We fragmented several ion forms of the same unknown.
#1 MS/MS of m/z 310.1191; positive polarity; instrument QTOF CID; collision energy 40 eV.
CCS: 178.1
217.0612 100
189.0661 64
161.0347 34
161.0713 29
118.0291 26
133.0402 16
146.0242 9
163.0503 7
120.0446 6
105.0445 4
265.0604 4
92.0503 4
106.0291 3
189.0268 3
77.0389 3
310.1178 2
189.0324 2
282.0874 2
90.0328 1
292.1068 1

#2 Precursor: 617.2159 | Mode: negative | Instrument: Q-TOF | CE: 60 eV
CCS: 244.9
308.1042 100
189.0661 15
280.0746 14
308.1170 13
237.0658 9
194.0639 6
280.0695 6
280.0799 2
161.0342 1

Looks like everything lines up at 309.1118 from 310.1191 as [M+H]+; 309.1116 from 617.2159 as [2M-H]- neutral.
Question: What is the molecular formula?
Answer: C17H15N3O3
Question: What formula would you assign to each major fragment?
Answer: from the [M+H]+ precursor, 217.0612 C11H9N2O3+, 189.0661 C10H9N2O2+, 161.0713 C9H9N2O+, 161.0347 C8H5N2O2+, 118.0291 C7H4NO+
Question: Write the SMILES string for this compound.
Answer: CCn1c(=O)[nH]c2cc(C(=O)Nc3ccccc3)ccc2c1=O
